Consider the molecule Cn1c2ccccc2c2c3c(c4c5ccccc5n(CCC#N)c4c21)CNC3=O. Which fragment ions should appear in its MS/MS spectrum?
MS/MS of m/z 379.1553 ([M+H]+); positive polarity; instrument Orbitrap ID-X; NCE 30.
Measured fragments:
295.1243 4 C21H15N2+
319.1249 2 C23H15N2+
336.1509 100 C23H18N3+
338.1302 39 C22H16N3O+
350.1290 2 C23H16N3O+
379.1572 24 C24H19N4O+
